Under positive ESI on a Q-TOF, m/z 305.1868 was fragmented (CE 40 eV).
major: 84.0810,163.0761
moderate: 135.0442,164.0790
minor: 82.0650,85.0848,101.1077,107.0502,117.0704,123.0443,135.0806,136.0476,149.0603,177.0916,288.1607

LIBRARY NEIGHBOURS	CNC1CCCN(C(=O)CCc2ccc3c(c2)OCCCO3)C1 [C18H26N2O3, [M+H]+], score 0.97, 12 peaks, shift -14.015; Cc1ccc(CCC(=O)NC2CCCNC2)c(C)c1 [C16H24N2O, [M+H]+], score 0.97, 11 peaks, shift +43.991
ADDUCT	[M+H]+
CANDIDATE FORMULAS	C14H25FN2O4 (-1.0 ppm), C17H24N2O3 (+2.7 ppm), C12H25ClN6O (+5.5 ppm), C11H25N6O2P (+6.1 ppm), C17H24F4 (-6.2 ppm); 16 CHNOPSFCl formulas within 10 ppm
FORMULA	C17H24N2O3
PRECURSOR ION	C17H25N2O3+
DIAGNOSTIC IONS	84.0810 = tetrahydropyridinium (piperidine type)
RDBE	7
GROUPS	amide; primary amine; benzene ring; piperidine
SMILES	NC1CCCN(C(=O)CCc2ccc3c(c2)OCCCO3)C1
